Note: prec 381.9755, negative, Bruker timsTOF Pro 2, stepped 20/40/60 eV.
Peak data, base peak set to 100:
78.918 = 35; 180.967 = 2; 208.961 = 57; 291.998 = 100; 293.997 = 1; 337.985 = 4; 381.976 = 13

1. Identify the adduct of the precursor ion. [M-H]-
2. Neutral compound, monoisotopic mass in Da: 382.9827
3. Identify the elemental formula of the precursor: C15H13BrNO4S-
4. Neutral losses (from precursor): CO2 (carbon dioxide) to 337.985
5. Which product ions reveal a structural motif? 78.918 = bromide
6. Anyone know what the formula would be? C15H14BrNO4S
7. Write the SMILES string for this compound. Cc1c(C(=O)NC2(C(=O)O)CCSC2)oc2ccc(Br)cc12
